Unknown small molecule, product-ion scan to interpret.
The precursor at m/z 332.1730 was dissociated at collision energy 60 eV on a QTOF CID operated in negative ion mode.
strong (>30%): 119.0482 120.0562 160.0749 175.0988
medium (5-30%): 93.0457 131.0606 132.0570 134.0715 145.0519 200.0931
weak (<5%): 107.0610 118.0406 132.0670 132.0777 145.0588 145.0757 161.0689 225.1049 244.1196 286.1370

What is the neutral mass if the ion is [M-H]-? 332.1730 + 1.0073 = 333.1803 Da.
21 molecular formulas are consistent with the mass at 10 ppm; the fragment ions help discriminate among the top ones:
C16H23N5O3 +0.6 ppm, 99%
C14H25F2N5S +1.2 ppm, 86%
C10H24N9O2P +3.7 ppm, 89%
C14H20FN9 -6.9 ppm, 96%
C16H23F4N3 -7.6 ppm, 85%
Anyone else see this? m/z 132.0670 fits C5H10NO3- from C16H23N5O3 but nothing from C14H20FN9.
The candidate C16H23N5O3 wins on explained fragment intensity; error +0.6 ppm, RDBE 8.
Identify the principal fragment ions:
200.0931 C10H10N5-, loss of C6H12O3
175.0988 C9H11N4-, loss of C7H11NO3
134.0715 C7H8N3-, loss of C9H14N2O3
132.0570 C7H6N3-, loss of C9H16N2O3
120.0562 C6H6N3-, loss of C10H16N2O3
Structure: COC1CCOCC1NC(=O)c1cc(-c2c(C)nn(C)c2C)n[nH]1 (C16H23N5O3).
